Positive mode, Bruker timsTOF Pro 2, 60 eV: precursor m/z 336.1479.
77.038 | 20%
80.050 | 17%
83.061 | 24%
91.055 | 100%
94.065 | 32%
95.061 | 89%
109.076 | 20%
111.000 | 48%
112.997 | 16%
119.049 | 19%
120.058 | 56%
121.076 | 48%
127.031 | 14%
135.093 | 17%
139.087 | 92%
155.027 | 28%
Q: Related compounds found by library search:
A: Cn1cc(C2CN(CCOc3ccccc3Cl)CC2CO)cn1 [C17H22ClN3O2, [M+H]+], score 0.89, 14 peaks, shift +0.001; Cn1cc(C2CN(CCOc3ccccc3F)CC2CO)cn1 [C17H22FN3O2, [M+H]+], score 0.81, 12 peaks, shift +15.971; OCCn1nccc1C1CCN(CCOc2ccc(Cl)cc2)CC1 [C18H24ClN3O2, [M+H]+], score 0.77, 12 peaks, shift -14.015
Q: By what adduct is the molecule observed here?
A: [M+H]+
Q: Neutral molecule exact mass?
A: 335.1401
Q: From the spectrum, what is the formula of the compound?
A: C17H22ClN3O2
Q: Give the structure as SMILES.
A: c1(Cl)cccc(OCCN2CC(CO)C(c3cnn(C)c3)C2)c1
